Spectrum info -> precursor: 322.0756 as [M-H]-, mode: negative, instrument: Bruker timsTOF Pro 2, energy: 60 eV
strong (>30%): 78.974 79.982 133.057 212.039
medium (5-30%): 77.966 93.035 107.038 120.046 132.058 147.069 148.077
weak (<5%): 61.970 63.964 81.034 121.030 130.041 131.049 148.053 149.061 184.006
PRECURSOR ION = C15H16NO5S-
FORMULA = C15H17NO5S
RDBE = 8
SMILES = CC1Cc2cc(S(=O)(=O)NC3C=CC(C(=O)O)C3)ccc2O1
